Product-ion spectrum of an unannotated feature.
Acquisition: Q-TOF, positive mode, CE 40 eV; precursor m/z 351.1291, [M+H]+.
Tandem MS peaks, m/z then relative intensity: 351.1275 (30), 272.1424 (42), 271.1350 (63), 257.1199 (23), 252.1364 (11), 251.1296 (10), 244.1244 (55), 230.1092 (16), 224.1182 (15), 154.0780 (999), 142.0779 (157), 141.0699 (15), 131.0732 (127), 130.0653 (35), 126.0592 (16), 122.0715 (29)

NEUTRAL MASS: 350.1213
PRECURSOR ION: C16H20FN4O2S+
FRAGMENTS: 271.1350 C15H16FN4+, 244.1244 C14H15FN3+, 154.0780 C7H9FN3+, 142.0779 C6H9FN3+, 130.0653 C9H8N+
FORMULA: C16H19FN4O2S
RDBE: 9
GROUPS: aniline nitrogen; sulfonamide; benzene ring; pyrimidine; aryl fluoride
SMILES: Cc1nc(C)c(F)c(N2CCN(S(C)(=O)=O)c3ccccc3C2)n1
NAME: 4-(5-fluoro-2,6-dimethylpyrimidin-4-yl)-1-methanesulfonyl-2,3,4,5-tetrahydro-1H-1,4-benzodiazepine
